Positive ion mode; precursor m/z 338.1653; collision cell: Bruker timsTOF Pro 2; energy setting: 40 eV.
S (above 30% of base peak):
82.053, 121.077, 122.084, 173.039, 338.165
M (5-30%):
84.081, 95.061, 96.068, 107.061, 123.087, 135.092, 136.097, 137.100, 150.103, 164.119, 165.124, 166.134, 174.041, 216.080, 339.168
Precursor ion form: [M+H]+. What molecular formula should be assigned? C15H23N5O2S. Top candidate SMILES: CC(C)n1cnc(S(=O)(=O)N(C)CC2CCc3nccn3C2)c1.
